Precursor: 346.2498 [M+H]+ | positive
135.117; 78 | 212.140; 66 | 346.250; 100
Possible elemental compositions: C20H31N3O2 (+2.6 ppm), C10H29F2N9O2 (+3.8 ppm), C17H35N3O2S (-7.2 ppm), C17H32F5N (-8.6 ppm); 14 CHNOPSFCl formulas within 10 ppm
Elemental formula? C20H31N3O2
Q: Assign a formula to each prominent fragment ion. 212.140 C10H18N3O2+; 135.117 C10H15+
Assigned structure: CN(C(=O)CCc1nc(C(C)(C)C)no1)C1C2CC3CC(C2)CC1C3
Best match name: N-(adamantan-2-yl)-3-(3-tert-butyl-1,2,4-oxadiazol-5-yl)-N-methylpropanamide
MS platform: Bruker timsTOF Pro 2
Which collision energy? 20 eV
Collision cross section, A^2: 191.6
